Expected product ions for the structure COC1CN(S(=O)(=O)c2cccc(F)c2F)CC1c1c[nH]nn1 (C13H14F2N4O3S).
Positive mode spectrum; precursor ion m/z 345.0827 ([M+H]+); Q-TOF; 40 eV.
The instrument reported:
79.042 [9%]
80.050 [52%]
81.058 [16%]
107.061 [100%]
111.025 [2%]
113.020 [15%] [C6H3F2+]
126.067 [3%]
135.067 [8%]
136.075 [9%]
141.027 [6%]
176.982 [12%] [C6H3F2O2S+]
